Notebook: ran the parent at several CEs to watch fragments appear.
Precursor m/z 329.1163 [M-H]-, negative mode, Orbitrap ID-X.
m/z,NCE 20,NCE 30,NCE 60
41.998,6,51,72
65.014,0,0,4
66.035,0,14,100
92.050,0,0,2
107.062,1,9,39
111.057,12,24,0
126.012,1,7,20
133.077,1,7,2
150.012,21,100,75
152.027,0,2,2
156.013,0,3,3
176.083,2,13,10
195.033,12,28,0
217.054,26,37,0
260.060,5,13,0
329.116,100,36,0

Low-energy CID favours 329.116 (C17H18ClN4O-), whereas high-energy CID favours 66.035 (C4H4N-).
fragments	260.060 C13H11ClN3O-; 195.033 C9H8ClN2O-; 176.083 C9H10N3O-; 150.012 C8H5ClN-; 126.012 C6H5ClN-; 111.057 C5H7N2O-; 107.062 C6H7N2-; 66.035 C4H4N-
formula	C17H19ClN4O
name	1-(4-CHLOROPHENYL)-4-(3-CYCLOPROPYL-1H-PYRAZOLE-5-CARBONYL)PIPERAZINE
smiles	O=C(c1cc(C2CC2)[nH]n1)N1CCN(c2ccc(Cl)cc2)CC1
